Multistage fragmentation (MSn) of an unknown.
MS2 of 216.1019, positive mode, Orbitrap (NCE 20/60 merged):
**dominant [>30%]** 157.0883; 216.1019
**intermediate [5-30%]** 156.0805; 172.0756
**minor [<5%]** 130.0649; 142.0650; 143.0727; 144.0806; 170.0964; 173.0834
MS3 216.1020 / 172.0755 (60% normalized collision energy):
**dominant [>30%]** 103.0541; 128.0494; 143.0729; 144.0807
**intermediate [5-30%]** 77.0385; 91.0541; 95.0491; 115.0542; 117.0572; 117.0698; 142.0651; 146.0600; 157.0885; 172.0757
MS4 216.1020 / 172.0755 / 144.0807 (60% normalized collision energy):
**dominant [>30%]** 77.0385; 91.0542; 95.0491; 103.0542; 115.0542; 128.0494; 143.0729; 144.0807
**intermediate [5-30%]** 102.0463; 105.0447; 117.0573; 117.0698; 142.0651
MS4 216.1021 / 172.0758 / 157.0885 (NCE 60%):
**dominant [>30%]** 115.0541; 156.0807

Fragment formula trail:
C13H14NO2+, minus C2H4O gives C11H10NO+, minus CO gives C10H10N+
Adduct	[M+H]+
Formula	C13H13NO2
Smiles	CCc1c(C)nc2ccccc2c1C(=O)O
